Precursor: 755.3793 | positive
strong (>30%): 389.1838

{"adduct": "[2M+Na]+", "formula": "C22H26N2O3", "fragments": "389.1838 C22H26N2NaO3+", "instrument": "Bruker timsTOF Pro 2", "collision_energy": "40 eV", "ccs": "276.2"}
